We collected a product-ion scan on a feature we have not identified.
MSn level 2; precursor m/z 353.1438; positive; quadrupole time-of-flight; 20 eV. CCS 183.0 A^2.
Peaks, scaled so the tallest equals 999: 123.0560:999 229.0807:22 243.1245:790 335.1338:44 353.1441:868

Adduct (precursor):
[M+H]+
Assigned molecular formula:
C19H20N4OS
SMILES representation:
Cc1c(C(=O)Nc2ccccc2N2CCc3sccc3C2)cnn1C
